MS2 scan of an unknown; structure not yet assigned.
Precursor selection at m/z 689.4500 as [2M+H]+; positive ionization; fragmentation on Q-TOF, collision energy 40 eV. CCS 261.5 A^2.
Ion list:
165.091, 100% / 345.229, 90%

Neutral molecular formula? C19H28N4O2. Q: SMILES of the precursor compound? COc1cc(C)c(CN(C)Cc2nnc3n2CCCCC3)cc1OC.
